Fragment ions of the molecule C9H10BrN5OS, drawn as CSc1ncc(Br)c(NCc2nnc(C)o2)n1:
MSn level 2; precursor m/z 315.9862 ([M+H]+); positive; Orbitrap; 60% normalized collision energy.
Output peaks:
SMALL PEAKS: m/z 156.939, 61.010
MID-SIZE PEAKS: m/z 131.944, 85.039, 158.955, 183.951
BIG PEAKS: m/z 202.927, 231.954
